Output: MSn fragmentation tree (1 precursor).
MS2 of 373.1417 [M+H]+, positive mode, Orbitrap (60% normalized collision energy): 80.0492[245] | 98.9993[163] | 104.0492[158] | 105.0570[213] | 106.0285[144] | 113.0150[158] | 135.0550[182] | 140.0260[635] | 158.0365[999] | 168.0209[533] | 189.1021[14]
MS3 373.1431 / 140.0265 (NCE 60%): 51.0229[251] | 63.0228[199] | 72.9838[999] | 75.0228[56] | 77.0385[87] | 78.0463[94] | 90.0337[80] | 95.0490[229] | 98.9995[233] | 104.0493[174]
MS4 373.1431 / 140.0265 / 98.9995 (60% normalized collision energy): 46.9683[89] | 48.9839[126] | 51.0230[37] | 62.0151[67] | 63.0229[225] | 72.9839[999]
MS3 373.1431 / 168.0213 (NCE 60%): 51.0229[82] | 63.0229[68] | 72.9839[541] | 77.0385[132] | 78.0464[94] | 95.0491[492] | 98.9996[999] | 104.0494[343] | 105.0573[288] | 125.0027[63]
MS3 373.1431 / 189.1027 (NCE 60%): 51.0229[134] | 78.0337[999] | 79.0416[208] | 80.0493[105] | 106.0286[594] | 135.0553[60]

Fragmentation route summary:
C19H22ClN4O2+, minus C12H15N3O2 gives C7H7ClN+, minus C2H3N gives C5H4Cl+
C19H22ClN4O2+, minus C11H15N3O gives C8H7ClNO+
C19H22ClN4O2+, minus C8H9ClN2O gives C11H13N2O+
FORMULA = C19H21ClN4O2
SMILES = c1(Cl)ccc(NC)cc1C(=O)NC1CCN(C(=O)c2ccncc2)CC1
